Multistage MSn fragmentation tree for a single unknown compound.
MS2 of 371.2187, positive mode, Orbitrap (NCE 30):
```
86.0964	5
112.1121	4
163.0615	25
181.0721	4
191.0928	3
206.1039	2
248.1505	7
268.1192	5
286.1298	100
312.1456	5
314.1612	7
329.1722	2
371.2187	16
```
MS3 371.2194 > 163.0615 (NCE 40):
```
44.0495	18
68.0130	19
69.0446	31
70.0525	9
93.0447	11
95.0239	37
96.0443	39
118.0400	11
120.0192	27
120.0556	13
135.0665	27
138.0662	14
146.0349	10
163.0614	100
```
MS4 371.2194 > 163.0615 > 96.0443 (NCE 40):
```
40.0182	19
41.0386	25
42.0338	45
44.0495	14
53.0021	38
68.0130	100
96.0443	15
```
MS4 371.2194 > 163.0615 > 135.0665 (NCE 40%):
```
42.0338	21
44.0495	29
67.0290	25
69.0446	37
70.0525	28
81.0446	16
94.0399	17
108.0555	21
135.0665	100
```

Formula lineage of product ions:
C19H27N6O2+ -(C12H20N2O)-> C7H7N4O+ -(CO)-> C6H7N4+
ADDUCT	[M+H]+
FORMULA	C19H26N6O2
SMILES	COc1ccc(NC(=O)c2cnc(N3CCN(C(C)C)CC3)nc2N)cc1
